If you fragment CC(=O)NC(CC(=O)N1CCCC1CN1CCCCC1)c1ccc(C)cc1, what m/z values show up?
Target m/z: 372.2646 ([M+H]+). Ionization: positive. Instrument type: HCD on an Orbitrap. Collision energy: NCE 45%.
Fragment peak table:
high | 228.138 [C15H18NO+]
mid | 84.080 [C5H10N+] 120.080 [C8H10N+] 126.091 [C7H12NO+] 126.127 [C8H16N+] 143.085 145.065 [C10H9O+] 169.133 [C9H17N2O+] 313.228 [C20H29N2O+]
low | 143.154 162.091 [C10H12NO+] 169.101 187.112 [C13H15O+] 195.149 [C11H19N2O+]
